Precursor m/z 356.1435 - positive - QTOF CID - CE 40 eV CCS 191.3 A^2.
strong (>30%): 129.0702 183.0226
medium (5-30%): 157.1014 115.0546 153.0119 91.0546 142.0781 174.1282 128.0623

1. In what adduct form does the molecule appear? [M+H]+
2. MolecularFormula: C19H21N3O2S
3. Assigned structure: O=C(Nc1nc2c(s1)COCC2)N1Cc2ccccc2C2(CCC2)C1
